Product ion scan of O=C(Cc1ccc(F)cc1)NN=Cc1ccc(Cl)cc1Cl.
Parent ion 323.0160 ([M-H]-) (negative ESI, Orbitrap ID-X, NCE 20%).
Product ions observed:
135.0245	17
151.0062	16	C7H4ClN2-
158.9766	12
186.9826	14	C7H5Cl2N2-
323.0152	100	C15H10Cl2FN2O-
